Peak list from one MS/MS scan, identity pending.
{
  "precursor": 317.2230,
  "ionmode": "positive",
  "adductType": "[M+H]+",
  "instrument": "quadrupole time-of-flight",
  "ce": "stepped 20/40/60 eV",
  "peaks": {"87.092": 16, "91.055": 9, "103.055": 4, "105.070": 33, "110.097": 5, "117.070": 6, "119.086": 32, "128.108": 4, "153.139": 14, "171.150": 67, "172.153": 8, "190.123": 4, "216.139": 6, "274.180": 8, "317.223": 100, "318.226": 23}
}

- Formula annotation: C19H28N2O2
- Best-matching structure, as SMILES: Cc1cccc(CCC(=O)N2CCN(C3CCCC3O)CC2)c1
